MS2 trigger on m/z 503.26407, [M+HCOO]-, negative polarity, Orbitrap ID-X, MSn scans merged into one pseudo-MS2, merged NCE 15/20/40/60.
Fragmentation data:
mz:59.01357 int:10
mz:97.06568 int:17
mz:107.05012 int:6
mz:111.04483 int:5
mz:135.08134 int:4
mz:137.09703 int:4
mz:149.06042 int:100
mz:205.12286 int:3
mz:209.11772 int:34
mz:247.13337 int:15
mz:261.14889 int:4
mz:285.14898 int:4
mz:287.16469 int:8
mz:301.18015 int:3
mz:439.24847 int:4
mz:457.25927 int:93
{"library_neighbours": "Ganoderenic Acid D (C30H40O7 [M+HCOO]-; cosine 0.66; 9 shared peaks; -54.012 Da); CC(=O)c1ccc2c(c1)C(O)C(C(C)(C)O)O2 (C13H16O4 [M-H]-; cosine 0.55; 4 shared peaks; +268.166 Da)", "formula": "C27H38O6", "precursor_ion": "C28H39O8-", "fragments": "457.25927 C27H37O6-; 287.16469 C18H23O3-; 247.13337 C15H19O3-; 209.11772 C12H17O3-; 149.06042 C9H9O2-; 107.05012 C7H7O-; 97.06568 C6H9O-; 59.01357 C2H3O2-", "diagnostic_ions": "59.01357 = acetate or sugar cross-ring ion", "class": "Lipids and lipid-like molecules > Prenol lipids", "np_class": "Terpenoids / Triterpenoids / Lanostane, Tirucallane and Euphane triterpenoids", "smiles": "CC(CCC(=O)O)C1CC(=O)C2(C)C3=C(C(=O)CC12C)C1(C)CCC(=O)C(C)(C)C1CC3O", "name": "lucidenic acid A", "reported_from": "Ganoderma lucidum"}
